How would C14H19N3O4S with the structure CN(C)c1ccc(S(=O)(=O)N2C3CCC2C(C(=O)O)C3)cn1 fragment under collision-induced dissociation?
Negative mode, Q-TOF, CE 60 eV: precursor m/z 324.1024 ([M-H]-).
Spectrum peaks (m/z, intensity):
226.0659 (228) C9H12N3O2S-
200.0500 (166) C7H10N3O2S-
185.0390 (450) C7H9N2O2S-
185.0265 (90)
184.0194 (85)
170.0026 (146)
121.0773 (1000) C7H9N2-
121.0645 (171)
Ion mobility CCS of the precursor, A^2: 175.6
